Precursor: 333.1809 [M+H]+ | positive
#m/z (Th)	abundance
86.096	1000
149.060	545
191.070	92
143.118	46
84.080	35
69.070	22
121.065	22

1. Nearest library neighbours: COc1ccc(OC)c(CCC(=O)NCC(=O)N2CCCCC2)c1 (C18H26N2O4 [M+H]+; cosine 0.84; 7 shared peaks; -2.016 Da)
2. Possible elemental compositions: C18H24N2O4 (0.0 ppm), C15H25FN2O5 (-3.4 ppm), C16H29O5P (-4.9 ppm); 19 CHNOPSFCl formulas within 5 ppm
3. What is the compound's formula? C18H24N2O4
4. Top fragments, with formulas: 191.070 C11H11O3+, 149.060 C9H9O2+, 86.096 C5H12N+
5. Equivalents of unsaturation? 8
6. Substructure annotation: amide, benzene ring, piperidine
7. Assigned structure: O=C(CNC(=O)CCc1ccc2c(c1)OCCO2)N1CCCCC1
8. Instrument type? Orbitrap ID-X
9. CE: NCE 60
